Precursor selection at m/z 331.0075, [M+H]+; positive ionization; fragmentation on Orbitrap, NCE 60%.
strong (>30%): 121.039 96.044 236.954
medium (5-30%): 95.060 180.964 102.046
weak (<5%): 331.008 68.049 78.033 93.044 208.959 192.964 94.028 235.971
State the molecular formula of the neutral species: C15H11BrN2O2. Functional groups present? amide, benzene ring, pyridine, furan, aryl bromide. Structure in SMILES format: Cc1c(C(=O)Nc2cccnc2)oc2ccc(Br)cc12. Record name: 5-bromo-3-methyl-N-(3-pyridinyl)-1-benzofuran-2-carboxamide.
